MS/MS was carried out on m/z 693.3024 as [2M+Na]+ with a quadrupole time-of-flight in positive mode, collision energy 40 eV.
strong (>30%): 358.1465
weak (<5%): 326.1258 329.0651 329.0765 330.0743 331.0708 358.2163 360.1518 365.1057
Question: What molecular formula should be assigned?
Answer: C13H20F3N5O2
Question: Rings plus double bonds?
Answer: 5
